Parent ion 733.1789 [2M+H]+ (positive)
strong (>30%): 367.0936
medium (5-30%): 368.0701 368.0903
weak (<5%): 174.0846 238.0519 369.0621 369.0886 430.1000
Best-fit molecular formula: C17H16F2N2O3S
Which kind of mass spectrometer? Bruker timsTOF Pro 2
Energy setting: 20 eV
